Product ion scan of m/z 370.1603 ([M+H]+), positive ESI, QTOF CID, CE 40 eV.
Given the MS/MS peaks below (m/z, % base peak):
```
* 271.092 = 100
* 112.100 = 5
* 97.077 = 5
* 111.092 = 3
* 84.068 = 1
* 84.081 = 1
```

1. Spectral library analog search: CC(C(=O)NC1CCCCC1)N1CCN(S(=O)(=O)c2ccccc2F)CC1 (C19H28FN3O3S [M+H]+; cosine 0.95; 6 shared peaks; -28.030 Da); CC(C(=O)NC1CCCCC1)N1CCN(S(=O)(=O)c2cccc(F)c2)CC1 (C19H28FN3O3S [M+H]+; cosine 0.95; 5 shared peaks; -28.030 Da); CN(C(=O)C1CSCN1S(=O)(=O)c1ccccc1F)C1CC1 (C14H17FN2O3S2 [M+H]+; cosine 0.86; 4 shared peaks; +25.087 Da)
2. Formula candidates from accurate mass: C11H23F4N3O6 (+2.0 ppm), C17H24FN3O3S (+2.1 ppm), C9H20F5N7O3 (-4.8 ppm), C12H19N9O5 (+5.7 ppm); 75 CHNOPSFCl formulas within 10 ppm
3. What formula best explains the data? C17H24FN3O3S
4. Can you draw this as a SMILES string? CC(C(=O)N1CCCC1)N1CCN(S(=O)(=O)c2cccc(F)c2)CC1
